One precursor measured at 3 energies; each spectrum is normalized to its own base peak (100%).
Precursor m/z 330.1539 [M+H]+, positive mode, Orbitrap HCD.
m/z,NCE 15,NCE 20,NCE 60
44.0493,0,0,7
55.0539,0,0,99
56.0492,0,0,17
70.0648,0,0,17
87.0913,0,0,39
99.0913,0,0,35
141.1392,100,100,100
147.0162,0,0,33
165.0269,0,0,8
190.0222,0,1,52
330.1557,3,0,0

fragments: 190.0222 C6H3F3N3O+, 147.0162 C5H2F3N2+, 141.1392 C8H17N2+, 99.0913 C5H11N2+, 87.0913 C4H11N2+, 70.0648 C4H8N+, 56.0492 C3H6N+, 55.0539 C4H7+
formula: C14H18F3N5O
smiles: O=C(Nc1cc(C(F)(F)F)ncn1)N1CCN(C2CCC2)CC1
